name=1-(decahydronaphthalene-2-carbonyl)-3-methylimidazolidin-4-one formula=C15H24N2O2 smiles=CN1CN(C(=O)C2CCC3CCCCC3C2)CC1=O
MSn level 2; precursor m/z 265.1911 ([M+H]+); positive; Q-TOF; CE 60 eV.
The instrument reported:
m/z (Th)	77.039	79.055	81.070	91.055	93.070	95.086	107.086	135.117
height	42	54	100	39	40	72	14	14
ann	-	C6H7+	C6H9+	C7H7+	C7H9+	C7H11+	C8H11+	C10H15+
CCS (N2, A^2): 169.2
